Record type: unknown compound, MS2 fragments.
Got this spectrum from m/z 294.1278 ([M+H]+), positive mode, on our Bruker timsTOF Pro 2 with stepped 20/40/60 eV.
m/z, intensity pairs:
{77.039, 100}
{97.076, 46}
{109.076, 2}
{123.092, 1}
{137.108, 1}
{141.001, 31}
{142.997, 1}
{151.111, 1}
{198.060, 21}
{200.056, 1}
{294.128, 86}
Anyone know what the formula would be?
C14H19N3O2S
Moieties:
sulfonamide, benzene ring, pyrazole
Canonical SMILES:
Cc1cc(C)n(C(C)CNS(=O)(=O)c2ccccc2)n1
